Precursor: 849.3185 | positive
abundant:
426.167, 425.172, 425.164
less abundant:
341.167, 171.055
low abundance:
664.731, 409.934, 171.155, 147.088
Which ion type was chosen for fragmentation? [2M+H]+. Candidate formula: C22H24N4O3S. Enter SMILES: c1cccc(S(=O)(=O)N2CCC(CNC(=O)c3ccnn3-c3ccccc3)CC2)c1. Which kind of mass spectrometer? Bruker timsTOF Pro 2. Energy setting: 40 eV. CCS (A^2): 265.4.
